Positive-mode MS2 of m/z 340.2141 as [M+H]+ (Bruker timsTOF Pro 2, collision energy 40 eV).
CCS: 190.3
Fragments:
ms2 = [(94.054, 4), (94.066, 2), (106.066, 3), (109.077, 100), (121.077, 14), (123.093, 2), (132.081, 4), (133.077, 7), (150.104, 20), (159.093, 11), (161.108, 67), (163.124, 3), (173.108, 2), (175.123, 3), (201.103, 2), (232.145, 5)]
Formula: C19H25N5O
List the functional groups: amide, tertiary amine, aniline nitrogen, benzene ring, piperazine, imidazole
Propose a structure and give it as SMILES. Cn1cnc2c1CCN(CC(=O)N1CCN(c3ccccc3)CC1)C2
